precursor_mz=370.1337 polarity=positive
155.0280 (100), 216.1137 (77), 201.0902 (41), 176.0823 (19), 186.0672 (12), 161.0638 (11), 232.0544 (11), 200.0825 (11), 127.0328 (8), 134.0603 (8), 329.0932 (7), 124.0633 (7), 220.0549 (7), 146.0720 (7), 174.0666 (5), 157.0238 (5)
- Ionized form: [M+H]+
- Possible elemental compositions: C26H15N3 (-0.5 ppm), C18H19N5O2S (+1.3 ppm), C9H19F4N5O6 (-2.0 ppm), C13H17ClFN9O (+9.6 ppm); 94 CHNOPSFCl formulas within 10 ppm
- Formula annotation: C18H19N5O2S
- Translate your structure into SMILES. C=CCn1c(SCc2nc(C)cc(O)n2)nnc1-c1ccccc1OC
- Compound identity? 2-({[5-(2-methoxyphenyl)-4-(prop-2-en-1-yl)-4H-1,2,4-triazol-3-yl]sulfanyl}methyl)-6-methylpyrimidin-4-ol
- Which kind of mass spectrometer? Bruker timsTOF Pro 2
- Which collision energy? 40 eV
- Collision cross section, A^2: 186.4
